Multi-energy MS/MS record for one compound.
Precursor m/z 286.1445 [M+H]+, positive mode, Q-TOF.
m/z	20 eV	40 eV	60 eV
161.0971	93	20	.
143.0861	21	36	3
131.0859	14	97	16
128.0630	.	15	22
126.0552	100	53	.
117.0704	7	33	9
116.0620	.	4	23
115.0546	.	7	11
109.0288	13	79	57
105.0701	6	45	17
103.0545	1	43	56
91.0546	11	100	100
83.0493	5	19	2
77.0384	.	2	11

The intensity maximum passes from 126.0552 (C6H8NO2+) at low energy to 91.0546 (C7H7+) at high energy.
Formula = C17H19NO3
Smiles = Cc1occc1C(=O)NC1(c2ccccc2)CCOCC1
